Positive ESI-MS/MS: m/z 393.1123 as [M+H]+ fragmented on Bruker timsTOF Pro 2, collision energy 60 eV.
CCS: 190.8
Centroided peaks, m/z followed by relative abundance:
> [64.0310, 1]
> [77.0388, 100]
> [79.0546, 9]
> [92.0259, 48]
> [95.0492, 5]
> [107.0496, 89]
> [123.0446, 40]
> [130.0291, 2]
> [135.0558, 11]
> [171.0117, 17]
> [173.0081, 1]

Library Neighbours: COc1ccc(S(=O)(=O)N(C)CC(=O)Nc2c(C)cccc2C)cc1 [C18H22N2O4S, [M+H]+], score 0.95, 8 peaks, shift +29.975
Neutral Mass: 392.1042
Candidate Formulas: C15H22Cl2F4N2O (+1.3 ppm), C18H20N2O6S (+2.1 ppm), C13H14FN10O2P (+7.0 ppm), C16H25ClF4S2 (+7.1 ppm), C26H17ClN2 (-7.7 ppm); 179 CHNOPSFCl formulas within 10 ppm
Formula: C18H20N2O6S
Fragments: 171.0117 C7H7O3S+, 123.0446 C7H7O2+, 107.0496 C7H7O+, 95.0492 C6H7O+, 92.0259 C6H4O+, 79.0546 C6H7+, 77.0388 C6H5+
Smiles: COC(=O)c1ccccc1NC(=O)CN(C)S(=O)(=O)c1ccc(OC)cc1
Name: methyl 2-[2-(N-methyl-4-methoxybenzenesulfonamido)acetamido]benzoate
